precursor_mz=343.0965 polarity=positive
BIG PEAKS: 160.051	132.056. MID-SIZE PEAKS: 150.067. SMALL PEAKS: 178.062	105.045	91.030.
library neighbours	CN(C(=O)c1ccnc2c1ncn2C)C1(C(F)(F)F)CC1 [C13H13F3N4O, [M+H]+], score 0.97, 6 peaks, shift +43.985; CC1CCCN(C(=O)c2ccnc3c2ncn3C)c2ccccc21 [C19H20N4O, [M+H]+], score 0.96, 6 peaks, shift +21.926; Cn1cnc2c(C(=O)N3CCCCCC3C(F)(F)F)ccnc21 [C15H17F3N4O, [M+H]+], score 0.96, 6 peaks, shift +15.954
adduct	[M+H]+
neutral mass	342.0884
formula	C17H15ClN4O2
precursor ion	C17H16ClN4O2+
fragments	160.051 C8H6N3O+, 132.056 C7H6N3+
groups	amide, benzene ring, pyridine, imidazole, aryl chloride
name	8-chloro-2-methyl-4-{3-methyl-3H-imidazo[4,5-b]pyridine-7-carbonyl}-3,4-dihydro-2H-1,4-benzoxazine
smiles	CC1CN(C(=O)c2ccnc3c2ncn3C)c2cccc(Cl)c2O1
instrument	Bruker timsTOF Pro 2
collision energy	40 eV
ccs	179.1
